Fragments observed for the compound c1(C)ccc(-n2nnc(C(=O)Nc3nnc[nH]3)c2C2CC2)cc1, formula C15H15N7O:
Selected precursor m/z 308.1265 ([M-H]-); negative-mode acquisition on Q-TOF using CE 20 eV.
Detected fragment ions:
109.016 100 C3HN4O-
170.097 53
252.125 42
147.067 31
280.122 22
308.127 20 C15H14N7O-
198.093 13
197.108 6
Ion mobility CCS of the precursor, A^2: 179.0
